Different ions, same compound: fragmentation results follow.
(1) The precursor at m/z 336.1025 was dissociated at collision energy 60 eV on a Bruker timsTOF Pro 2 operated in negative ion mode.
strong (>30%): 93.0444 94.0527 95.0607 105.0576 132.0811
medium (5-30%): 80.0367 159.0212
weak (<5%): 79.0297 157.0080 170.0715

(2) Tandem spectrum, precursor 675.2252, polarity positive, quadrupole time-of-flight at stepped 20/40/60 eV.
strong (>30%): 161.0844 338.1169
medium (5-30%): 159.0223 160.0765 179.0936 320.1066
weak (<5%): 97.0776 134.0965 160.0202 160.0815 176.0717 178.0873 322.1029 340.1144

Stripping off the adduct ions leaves 337.1098 from 336.1025 as [M-H]-; 337.1090 from 675.2252 as [2M+H]+.
1. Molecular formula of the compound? C15H19N3O4S
2. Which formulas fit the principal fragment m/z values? from the [2M+H]+ precursor, 338.1169 C15H20N3O4S+; 320.1066 C15H18N3O3S+; 160.0765 C10H10NO+; 159.0223 C5H7N2O2S+; 97.0776 C5H9N2+
3. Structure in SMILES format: Cc1c(S(=O)(=O)N(C)c2cccc(CCC(=O)O)c2)cnn1C
4. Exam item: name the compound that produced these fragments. 3-[3-(N-methyl-1,5-dimethyl-1H-pyrazole-4-sulfonamido)phenyl]propanoic acid
